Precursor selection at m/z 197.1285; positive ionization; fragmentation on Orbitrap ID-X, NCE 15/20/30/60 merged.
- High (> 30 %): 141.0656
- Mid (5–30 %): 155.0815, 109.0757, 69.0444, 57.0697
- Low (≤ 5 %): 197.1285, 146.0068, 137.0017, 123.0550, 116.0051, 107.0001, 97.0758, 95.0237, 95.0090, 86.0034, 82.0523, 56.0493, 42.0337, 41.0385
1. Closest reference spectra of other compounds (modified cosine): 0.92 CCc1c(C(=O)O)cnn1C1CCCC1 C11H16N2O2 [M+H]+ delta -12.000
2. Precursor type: [M+H]+
3. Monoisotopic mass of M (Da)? 196.1212
4. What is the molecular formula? C10H16N2O2
5. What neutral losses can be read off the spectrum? C4H8 (butene) to 141.0656
6. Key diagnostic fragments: 57.0697 = butyl cation
7. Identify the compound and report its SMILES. CCc1c(C(=O)O)cnn1C(C)(C)C
